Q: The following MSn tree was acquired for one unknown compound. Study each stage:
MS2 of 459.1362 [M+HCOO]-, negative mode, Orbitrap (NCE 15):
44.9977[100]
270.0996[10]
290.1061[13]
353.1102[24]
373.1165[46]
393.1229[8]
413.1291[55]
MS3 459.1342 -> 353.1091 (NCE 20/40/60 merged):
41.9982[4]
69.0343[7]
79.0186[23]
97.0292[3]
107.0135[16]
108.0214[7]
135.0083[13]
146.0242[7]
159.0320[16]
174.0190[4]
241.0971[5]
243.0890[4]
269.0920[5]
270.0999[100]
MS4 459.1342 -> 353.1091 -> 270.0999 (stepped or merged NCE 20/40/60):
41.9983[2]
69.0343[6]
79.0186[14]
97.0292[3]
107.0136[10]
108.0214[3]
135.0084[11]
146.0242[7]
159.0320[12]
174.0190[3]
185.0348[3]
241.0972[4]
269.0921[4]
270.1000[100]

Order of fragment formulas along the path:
C18H21F6N2O5- -(C3H6O4)-> C15H15F6N2O- -(C2H2F3)-> C13H13F3N2O-
1. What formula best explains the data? C17H20F6N2O3
2. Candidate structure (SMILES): O=C(NCC1CCCCN1)c1cc(OCC(F)(F)F)ccc1OCC(F)(F)F
3. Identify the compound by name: flecainide
